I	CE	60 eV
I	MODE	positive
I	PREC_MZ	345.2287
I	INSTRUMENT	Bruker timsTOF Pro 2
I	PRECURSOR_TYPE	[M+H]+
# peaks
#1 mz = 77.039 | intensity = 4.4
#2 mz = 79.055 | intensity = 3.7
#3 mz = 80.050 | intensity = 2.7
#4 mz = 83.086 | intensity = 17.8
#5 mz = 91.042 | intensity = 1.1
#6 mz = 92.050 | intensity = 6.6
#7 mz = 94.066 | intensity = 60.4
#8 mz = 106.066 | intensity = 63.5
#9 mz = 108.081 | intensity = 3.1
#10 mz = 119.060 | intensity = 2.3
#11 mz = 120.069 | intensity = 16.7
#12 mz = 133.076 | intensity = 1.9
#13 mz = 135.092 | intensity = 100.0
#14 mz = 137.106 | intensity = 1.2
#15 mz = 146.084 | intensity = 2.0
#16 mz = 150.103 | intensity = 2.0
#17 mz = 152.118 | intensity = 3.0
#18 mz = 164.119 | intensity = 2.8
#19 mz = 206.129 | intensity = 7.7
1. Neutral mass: 344.2212
2. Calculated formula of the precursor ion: C19H29N4O2+
3. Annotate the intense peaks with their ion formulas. 135.092 C8H11N2+, 106.066 C7H8N+, 94.066 C6H8N+
4. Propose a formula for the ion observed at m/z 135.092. C8H11N2+
5. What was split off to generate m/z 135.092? C11H18N2O2
6. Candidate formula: C19H28N4O2
7. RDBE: 8
8. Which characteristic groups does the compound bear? amide, pyridine
9. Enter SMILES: CN(C)c1cccc(CNC(=O)C2CN(C(=O)C3CCCCC3)C2)n1
